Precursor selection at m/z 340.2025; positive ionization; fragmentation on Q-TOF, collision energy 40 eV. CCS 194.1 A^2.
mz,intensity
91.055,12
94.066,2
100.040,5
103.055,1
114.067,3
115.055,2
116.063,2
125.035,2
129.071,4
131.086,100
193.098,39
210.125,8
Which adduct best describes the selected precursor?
[M+H]+
Which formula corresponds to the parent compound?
C20H25N3O2
Q: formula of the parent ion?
C20H26N3O2+
Give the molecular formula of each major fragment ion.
193.098 C10H13N2O2+; 131.086 C10H11+; 91.055 C7H7+
Structural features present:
amide, benzene ring
Which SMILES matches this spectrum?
O=C(CCc1nnc(C2CCCC2)o1)NC1CCCc2ccccc21
Compound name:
3-(5-cyclopentyl-1,3,4-oxadiazol-2-yl)-N-[(1R)-1,2,3,4-tetrahydronaphthalen-1-yl]propanamide
